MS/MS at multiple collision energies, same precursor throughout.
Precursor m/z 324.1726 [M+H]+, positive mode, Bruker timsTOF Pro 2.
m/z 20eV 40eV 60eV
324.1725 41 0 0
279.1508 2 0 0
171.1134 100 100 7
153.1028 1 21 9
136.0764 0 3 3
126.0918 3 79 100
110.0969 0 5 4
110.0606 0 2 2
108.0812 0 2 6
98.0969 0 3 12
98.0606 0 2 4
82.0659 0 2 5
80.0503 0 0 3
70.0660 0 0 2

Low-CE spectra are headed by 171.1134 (C8H15N2O2+); high-CE spectra are headed by 126.0918 (C7H12NO+).
1. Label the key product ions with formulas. 171.1134 C8H15N2O2+; 126.0918 C7H12NO+; 98.0969 C6H12N+
2. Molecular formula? C16H22FN3O3
3. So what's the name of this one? 1-{1-[(2-fluoro-4-methylphenyl)carbamoyl]ethyl}-3-hydroxypiperidine-3-carboxamide
4. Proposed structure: Cc1ccc(NC(=O)C(C)N2CCCC(O)(C(N)=O)C2)c(F)c1
